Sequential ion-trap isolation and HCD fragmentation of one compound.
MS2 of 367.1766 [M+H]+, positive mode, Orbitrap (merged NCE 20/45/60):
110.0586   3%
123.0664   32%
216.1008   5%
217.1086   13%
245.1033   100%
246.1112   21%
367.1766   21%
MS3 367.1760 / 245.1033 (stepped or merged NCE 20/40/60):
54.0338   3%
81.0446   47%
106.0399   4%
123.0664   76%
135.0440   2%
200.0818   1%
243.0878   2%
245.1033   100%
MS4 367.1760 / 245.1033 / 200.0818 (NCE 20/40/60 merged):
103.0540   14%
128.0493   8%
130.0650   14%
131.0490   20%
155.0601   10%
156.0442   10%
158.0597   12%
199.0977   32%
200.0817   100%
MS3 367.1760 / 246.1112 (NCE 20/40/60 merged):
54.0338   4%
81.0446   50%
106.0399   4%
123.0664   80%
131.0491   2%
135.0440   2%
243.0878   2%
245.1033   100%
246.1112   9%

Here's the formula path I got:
C20H23N4O3+, minus C8H10O gives C12H13N4O2+, minus CH3NO gives C11H10N3O+
C20H23N4O3+, minus C8H9O gives C12H14N4O2+
Empirical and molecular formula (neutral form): C20H22N4O3. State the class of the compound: Benzenoids > Phenol ethers > Anisoles. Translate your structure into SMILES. COc1ccc(COc2ccc(Cc3cnc(N)nc3N)cc2OC)cc1.
